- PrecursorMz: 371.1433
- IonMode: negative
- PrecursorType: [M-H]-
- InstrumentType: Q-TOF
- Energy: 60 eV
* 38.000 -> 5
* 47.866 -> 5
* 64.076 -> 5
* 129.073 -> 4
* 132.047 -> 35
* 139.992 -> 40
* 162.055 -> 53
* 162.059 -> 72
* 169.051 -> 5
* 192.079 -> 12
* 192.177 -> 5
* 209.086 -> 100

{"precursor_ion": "C20H23N2O3S-", "formula": "C20H24N2O3S", "rdbe": "10", "smiles": "Cc1ccccc1NC(=O)c1cccc(S(=O)(=O)N2CCCCCC2)c1"}
